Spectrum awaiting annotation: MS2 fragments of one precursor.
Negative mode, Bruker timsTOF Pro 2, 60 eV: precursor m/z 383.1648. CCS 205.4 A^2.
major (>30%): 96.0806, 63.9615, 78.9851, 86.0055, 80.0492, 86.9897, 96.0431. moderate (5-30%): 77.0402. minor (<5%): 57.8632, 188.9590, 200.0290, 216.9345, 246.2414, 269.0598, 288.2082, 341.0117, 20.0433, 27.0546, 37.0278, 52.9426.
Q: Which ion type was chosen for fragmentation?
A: [M+HCOO]-
Q: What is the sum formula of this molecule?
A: C17H26N2O3S
Q: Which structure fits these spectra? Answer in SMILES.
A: CC(C)(C)CC(NC(=O)NCC1CS(=O)(=O)C1)c1ccccc1
